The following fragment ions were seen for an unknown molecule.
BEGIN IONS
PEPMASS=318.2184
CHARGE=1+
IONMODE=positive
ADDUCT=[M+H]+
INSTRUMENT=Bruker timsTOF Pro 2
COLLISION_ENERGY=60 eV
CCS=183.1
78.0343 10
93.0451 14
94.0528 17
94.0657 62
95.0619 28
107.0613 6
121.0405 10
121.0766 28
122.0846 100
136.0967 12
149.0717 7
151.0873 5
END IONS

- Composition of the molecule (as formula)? C18H27N3O2
- Functional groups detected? amide, alcohol, aniline nitrogen, pyridine, pyrrolidine
- Proposed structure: CCNc1cc(C(=O)N2CCCC2C2CCCCC2O)ccn1
- Name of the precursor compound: 2-{1-[2-(ethylamino)pyridine-4-carbonyl]pyrrolidin-2-yl}cyclohexan-1-ol
